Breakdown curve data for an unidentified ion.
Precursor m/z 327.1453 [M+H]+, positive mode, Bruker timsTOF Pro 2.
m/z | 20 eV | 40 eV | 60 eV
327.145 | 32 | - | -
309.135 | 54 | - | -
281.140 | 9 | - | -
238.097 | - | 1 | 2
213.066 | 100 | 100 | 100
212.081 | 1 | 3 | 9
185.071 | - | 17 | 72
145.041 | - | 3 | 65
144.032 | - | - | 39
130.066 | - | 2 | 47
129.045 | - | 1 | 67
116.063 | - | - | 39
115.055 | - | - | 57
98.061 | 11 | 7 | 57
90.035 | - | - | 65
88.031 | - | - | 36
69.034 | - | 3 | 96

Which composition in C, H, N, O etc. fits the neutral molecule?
C17H18N4O3
Candidate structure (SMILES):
CN1CCC(NC(=O)c2cccc(-c3noc(C4CC4)n3)c2)C1=O
